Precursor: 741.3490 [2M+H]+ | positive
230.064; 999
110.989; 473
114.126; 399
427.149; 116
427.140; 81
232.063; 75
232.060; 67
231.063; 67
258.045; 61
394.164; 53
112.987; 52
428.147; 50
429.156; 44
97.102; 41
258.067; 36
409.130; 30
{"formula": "C21H26N2O2S", "fragments": "230.064 C13H12NOS+, 114.126 C7H16N+, 110.989 C5H3OS+", "smiles": "O=C(NC(Cc1ccccc1)C(=O)NCC1CCCCC1)c1cccs1", "instrument": "Bruker timsTOF Pro 2", "collision_energy": "60 eV", "ccs": "271.2"}
